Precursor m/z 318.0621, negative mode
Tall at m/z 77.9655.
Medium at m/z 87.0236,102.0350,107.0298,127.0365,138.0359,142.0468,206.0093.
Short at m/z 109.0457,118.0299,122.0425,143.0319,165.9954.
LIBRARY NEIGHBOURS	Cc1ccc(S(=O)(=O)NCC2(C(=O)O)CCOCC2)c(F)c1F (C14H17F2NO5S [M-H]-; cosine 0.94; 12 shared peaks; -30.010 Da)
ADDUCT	[M-H]-
CANDIDATE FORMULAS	C13H15F2NO4S (+1.2 ppm), C10H14ClN5O5 (+3.2 ppm), C15H17Cl2F2N (-3.9 ppm); 65 CHNOPSFCl formulas within 10 ppm
FORMULA	C13H15F2NO4S
NAME	rac-(1R,3S)-3-(2,3-difluoro-4-methylbenzenesulfonamido)cyclopentane-1-carboxylic acid
SMILES	Cc1ccc(S(=O)(=O)NC2CCC(C(=O)O)C2)c(F)c1F
INSTRUMENT	Bruker timsTOF Pro 2
COLLISION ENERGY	60 eV
CCS	167.1
